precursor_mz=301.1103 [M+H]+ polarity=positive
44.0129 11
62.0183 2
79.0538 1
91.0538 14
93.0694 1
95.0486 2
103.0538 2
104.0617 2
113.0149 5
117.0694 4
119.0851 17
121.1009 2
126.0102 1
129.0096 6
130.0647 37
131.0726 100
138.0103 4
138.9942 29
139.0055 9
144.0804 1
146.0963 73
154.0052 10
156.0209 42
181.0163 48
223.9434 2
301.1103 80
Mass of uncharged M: 300.1029. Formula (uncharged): C17H17ClN2O. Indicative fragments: 91.0538 = benzyl/tropylium. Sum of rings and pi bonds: 10. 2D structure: Cc1cc(C)c(C=NNC(=O)c2cccc(Cl)c2)c(C)c1. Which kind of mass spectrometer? Orbitrap ID-X. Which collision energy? stepped or merged NCE 20/30/60.
